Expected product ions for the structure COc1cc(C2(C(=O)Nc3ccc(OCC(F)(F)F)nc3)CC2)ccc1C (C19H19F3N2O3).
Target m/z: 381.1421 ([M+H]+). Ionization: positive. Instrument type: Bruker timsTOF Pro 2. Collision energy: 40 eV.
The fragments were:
ProductMz	105.070	110.048	131.086	146.073	147.081	161.097	189.092	193.059	219.038	298.131	353.147	381.142
I(rel)	116	48	52	83	90	999	34	63	104	48	29	137
ion	C8H9+	C5H6N2O+	C10H11+	C10H10O+	C10H11O+	C11H13O+	-	C7H8F3N2O+	C8H6F3N2O2+	C17H18N2O3+	C18H20F3N2O2+	C19H20F3N2O3+
Collision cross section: 196.6
